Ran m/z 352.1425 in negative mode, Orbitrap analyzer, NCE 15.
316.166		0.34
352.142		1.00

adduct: [M+Cl]-
formula: C17H23N3O3
fragments: 316.166 C17H22N3O3-
neutral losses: ClH (hydrogen chloride) to 316.166
smiles: O=C(NCc1cccc(O)c1)NC1CCN(C(=O)C2CC2)CC1
